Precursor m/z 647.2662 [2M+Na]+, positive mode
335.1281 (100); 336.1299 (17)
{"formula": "C17H17FN4O", "instrument": "Bruker timsTOF Pro 2", "collision_energy": "20 eV", "ccs": "260.0"}
